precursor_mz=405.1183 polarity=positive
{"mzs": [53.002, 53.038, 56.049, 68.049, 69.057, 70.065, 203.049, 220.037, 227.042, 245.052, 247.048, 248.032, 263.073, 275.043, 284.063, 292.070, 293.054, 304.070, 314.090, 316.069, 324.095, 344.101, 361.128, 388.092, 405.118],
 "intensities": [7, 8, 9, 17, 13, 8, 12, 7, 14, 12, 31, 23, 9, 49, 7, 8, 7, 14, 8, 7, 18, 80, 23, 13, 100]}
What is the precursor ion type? [M+H]+
Uncharged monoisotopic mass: 404.1096
Empirical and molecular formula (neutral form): C19H15F3N4O3
Give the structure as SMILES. NC1CCN(c2nc3c(cc2F)c(=O)c(C(=O)O)cn3-c2ccc(F)cc2F)C1
What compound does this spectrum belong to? Tosufloxacin
Instrument: Orbitrap ID-X
Energy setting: NCE 20/45/60 merged
